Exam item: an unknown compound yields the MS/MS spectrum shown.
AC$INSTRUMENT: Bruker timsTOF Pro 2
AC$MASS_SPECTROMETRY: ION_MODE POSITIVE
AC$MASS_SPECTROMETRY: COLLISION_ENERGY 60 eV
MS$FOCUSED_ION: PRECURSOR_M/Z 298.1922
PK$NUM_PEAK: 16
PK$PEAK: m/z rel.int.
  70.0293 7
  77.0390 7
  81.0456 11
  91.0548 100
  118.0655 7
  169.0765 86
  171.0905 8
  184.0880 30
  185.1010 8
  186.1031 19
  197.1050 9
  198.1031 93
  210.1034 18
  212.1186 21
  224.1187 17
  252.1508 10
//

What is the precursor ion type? [M+H]+. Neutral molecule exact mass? 297.1841. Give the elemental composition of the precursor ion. C18H24N3O+. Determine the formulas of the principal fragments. 198.1031 C12H12N3+; 169.0765 C11H9N2+; 91.0548 C7H7+. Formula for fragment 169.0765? C11H9N2+. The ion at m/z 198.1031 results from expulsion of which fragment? C6H12O. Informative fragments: 91.0548 = benzyl/tropylium; 77.0390 = phenyl. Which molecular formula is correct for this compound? C18H23N3O. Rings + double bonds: 9. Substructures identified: alcohol, aniline nitrogen, benzene ring, piperidine, pyrimidine. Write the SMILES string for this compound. C1(CCO)CCCN(c2ccnc(Cc3ccccc3)n2)C1.
